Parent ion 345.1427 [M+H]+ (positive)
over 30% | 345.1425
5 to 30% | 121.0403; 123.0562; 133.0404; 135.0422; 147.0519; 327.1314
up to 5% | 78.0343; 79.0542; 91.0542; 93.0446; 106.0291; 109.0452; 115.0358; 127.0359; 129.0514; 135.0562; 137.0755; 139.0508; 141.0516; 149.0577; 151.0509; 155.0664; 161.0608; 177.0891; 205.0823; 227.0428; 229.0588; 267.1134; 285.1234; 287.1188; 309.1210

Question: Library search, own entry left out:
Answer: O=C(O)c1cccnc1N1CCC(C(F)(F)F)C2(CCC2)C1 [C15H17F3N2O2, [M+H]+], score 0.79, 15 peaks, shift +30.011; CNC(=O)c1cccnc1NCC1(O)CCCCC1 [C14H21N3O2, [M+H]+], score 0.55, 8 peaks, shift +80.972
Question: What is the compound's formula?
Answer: C16H19F3N2O3
Question: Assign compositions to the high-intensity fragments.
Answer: 327.1314 C16H18F3N2O2+, 287.1188 C16H16FN2O2+, 177.0891 C9H12F3+, 141.0516 C8H7F2+, 135.0422 C6H6F3+, 115.0358 C6H5F2+, 106.0291 C6H4NO+, 78.0343 C5H4N+
Question: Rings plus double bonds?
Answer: 7
Question: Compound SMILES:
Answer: O=C(O)c1cccnc1N1CCC(C(F)(F)F)C2(CCOCC2)C1
Question: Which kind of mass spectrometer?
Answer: Bruker timsTOF Pro 2
Question: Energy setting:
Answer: 20/40/60 eV combined
Question: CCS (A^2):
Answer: 168.2
